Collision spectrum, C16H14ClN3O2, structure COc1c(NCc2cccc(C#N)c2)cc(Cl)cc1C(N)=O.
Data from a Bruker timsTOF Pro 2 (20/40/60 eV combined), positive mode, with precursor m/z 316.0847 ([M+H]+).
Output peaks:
strong (>30%): 116.0502 154.0062 299.0594
medium (5-30%): 89.0393 127.0190 155.0137 184.0165 200.0356 249.0668 255.0329 256.0404 284.0358
CCS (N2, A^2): 243.8
